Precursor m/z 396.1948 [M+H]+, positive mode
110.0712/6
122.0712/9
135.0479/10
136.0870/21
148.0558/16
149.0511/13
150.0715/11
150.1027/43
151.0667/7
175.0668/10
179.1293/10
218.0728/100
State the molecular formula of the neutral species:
C20H22FN7O
Give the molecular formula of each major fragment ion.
218.0728 C11H9FN3O+; 150.1027 C8H12N3+; 136.0870 C7H10N3+
Structural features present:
urea, benzene ring, piperidine, pyrazole, pyrimidine, aryl fluoride
Write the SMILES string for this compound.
Cc1cc(NC(=O)N2CCCC(c3ccnc(N)n3)C2)nn1-c1cccc(F)c1
Instrument:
Orbitrap ID-X
Energy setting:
NCE 60%
